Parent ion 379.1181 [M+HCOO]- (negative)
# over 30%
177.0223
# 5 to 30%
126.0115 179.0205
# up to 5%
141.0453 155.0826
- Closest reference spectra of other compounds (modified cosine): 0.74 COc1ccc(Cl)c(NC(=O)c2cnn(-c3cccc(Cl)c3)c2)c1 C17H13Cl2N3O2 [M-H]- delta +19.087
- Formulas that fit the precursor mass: C16H19ClN4O2 (+0.7 ppm), C16H18F4O3 (+2.1 ppm), C13H20ClFN4O3 (-2.7 ppm), C12H23N4O3PS (-8.8 ppm); 75 CHNOPSFCl formulas within 10 ppm
- Identify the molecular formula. C16H19ClN4O2
- Write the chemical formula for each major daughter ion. 177.0223 C9H6ClN2-
- Deduced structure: CC(C)C(=O)NCCNC(=O)c1ccn(-c2cccc(Cl)c2)n1
- MS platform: Bruker timsTOF Pro 2
- Collision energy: 40 eV
- Collision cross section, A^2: 195.8
